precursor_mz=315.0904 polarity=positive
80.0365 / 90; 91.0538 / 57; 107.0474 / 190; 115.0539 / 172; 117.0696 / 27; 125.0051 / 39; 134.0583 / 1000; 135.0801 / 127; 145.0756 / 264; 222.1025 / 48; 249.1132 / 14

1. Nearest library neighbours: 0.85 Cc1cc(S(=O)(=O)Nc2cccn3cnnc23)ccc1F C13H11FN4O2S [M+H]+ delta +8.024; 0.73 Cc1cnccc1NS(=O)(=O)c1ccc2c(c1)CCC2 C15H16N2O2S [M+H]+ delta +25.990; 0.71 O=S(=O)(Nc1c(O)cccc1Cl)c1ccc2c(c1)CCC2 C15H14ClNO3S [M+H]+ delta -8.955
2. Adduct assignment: [M+H]+
3. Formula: C15H14N4O2S
4. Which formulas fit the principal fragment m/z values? 134.0583 C6H6N4+; 115.0539 C9H7+; 91.0538 C7H7+
5. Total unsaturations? 11
6. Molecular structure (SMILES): O=S(=O)(Nc1cccn2cnnc12)c1ccc2c(c1)CCC2
7. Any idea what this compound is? N-{[1,2,4]TRIAZOLO[4,3-A]PYRIDIN-8-YL}-2,3-DIHYDRO-1H-INDENE-5-SULFONAMIDE
8. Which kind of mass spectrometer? Orbitrap ID-X
9. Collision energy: NCE 60%
